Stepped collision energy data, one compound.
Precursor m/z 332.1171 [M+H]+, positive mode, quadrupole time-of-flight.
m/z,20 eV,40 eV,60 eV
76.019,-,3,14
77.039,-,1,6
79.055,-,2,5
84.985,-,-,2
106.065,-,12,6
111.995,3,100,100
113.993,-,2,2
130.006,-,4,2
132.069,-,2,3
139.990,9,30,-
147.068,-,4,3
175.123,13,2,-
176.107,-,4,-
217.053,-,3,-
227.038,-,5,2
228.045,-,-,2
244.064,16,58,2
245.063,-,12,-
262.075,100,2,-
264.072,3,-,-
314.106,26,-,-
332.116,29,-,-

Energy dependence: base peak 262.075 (C13H13ClN3O+) at low CE -> 111.995 (C5H3ClN+) at high CE.
FRAGMENTS: 314.106 C17H17ClN3O+, 262.075 C13H13ClN3O+, 244.064 C13H11ClN3+, 175.123 C11H15N2+, 139.990 C6H3ClNO+, 111.995 C5H3ClN+, 106.065 C7H8N+, 76.019 C5H2N+
FORMULA: C17H18ClN3O2
SMILES: c1(C(=O)Nc2cccc(NC(=O)CCC)c2C)ccc(Cl)cn1
